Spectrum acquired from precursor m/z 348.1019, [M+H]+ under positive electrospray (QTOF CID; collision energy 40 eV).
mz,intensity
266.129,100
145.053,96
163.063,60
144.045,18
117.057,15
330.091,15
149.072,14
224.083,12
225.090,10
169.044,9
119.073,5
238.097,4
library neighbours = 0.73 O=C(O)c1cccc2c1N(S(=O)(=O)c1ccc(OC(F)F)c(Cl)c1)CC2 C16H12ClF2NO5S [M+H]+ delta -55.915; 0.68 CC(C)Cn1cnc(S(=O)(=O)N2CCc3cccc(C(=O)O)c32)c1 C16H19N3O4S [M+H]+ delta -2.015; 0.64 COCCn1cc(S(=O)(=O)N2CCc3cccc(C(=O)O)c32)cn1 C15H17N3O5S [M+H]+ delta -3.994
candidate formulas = C16H17N3O4S (+1.9 ppm), C18H18ClNO4 (+6.3 ppm), C9H17F3N5O4P (-6.9 ppm); 84 CHNOPSFCl formulas within 10 ppm
formula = C16H17N3O4S
fragments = 330.091 C16H16N3O3S+; 169.044 C7H9N2OS+; 163.063 C9H9NO2+; 145.053 C9H7NO+; 144.045 C9H6NO+; 119.073 C8H9N+; 117.057 C8H7N+
neutral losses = H2O (water) to 330.091
rdbe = 10
groups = carboxylic acid; aniline nitrogen; sulfonamide; benzene ring; imidazole
name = 1-{5H,6H,7H,8H-imidazo[1,2-a]pyridine-2-sulfonyl}-2,3-dihydro-1H-indole-7-carboxylic acid
smiles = O=C(O)c1cccc2c1N(S(=O)(=O)c1cn3c(n1)CCCC3)CC2
